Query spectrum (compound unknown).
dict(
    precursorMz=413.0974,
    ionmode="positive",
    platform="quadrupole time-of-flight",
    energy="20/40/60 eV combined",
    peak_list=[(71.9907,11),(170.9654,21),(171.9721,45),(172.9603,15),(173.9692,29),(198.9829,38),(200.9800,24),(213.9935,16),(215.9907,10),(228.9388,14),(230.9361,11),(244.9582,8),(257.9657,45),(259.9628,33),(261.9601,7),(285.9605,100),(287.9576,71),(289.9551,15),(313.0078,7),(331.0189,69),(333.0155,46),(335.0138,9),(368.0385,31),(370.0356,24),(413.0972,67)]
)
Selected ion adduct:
[M+H]+
Product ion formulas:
368.0385 C16H16Cl2N3OS+, 331.0189 C12H13Cl2N4OS+, 285.9605 C10H6Cl2N3OS+, 257.9657 C9H6Cl2N3S+, 213.9935 C8H6Cl2N3+
Looking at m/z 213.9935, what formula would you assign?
C8H6Cl2N3+
Detected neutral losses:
C2H7N (dimethylamine or ethylamine) to 368.0385
Elemental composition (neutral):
C18H22Cl2N4OS
Detected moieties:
amide; thioether; benzene ring; aryl chloride
Structure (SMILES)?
C1CCCC(n2c(SCC(=O)NCC)nnc2-c2ccc(Cl)cc2Cl)C1
